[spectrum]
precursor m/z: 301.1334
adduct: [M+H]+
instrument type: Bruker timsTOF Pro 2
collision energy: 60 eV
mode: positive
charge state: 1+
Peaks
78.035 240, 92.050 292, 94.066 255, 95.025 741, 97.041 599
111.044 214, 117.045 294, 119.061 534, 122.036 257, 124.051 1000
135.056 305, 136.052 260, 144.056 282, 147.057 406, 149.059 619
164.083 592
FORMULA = C12H20N4O3S
SMILES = CNS(=O)(=O)C1CCN(c2nccnc2OC(C)C)C1
